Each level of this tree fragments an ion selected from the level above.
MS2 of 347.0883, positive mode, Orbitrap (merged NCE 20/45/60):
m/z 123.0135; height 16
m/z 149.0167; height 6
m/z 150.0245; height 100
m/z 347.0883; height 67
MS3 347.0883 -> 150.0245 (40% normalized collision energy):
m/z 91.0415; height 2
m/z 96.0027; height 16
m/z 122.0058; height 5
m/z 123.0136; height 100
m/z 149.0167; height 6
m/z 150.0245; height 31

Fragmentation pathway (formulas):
C17H19N2O2S2+ -(C10H13O2S)-> C7H6N2S+
Question: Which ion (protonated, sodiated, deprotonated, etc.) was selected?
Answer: [M+H]+
Question: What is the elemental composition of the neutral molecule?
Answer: C17H18N2O2S2
Question: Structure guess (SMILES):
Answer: Cc1cc(C)c(C)c(S(=O)(=O)Nc2ccc3ncsc3c2)c1C
